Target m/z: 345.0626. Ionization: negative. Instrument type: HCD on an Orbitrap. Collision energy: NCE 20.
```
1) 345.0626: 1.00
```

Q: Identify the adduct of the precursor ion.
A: [M-H]-
Q: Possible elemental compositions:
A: C16H12F2N4OS (-0.3 ppm), C11H15F4N2O4P (-2.0 ppm), C9H16ClFN4O7 (+2.1 ppm), C15H16F2O5S (+3.5 ppm), C9H9F3N10S (+4.1 ppm); 59 CHNOPSFCl formulas within 5 ppm
Q: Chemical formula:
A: C16H12F2N4OS
